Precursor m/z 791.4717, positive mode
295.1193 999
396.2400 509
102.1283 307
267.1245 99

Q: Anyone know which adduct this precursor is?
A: [2M+H]+
Q: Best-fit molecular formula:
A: C22H29N5O2
Q: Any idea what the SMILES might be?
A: CCCN(C(=O)c1ccccc1NCc1cc(-c2cnn(C)c2C)no1)C(C)C
Q: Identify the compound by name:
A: 2-({[3-(1,5-dimethyl-1H-pyrazol-4-yl)-1,2-oxazol-5-yl]methyl}amino)-N-(propan-2-yl)-N-propylbenzamide
Q: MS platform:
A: Bruker timsTOF Pro 2
Q: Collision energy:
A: 40 eV
Q: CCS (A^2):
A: 279.1
